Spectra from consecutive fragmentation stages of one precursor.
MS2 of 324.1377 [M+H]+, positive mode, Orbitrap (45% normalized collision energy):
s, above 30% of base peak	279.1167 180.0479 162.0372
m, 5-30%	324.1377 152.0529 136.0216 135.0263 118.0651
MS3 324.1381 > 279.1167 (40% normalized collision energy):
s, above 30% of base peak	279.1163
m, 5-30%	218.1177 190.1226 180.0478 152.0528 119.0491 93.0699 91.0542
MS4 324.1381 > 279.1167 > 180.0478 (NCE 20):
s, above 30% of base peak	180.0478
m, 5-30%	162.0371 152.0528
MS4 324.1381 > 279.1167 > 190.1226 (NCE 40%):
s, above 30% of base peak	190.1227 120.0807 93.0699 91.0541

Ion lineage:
C15H22N3O3S+ -(CH3NO)-> C14H19N2O2S+ -(C5H9NO)-> C9H10NOS+
Provide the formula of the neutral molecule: C15H21N3O3S
Candidate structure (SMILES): C1CCCC1c1ncsc1C(=O)N1CCC(O)(C(N)=O)CC1
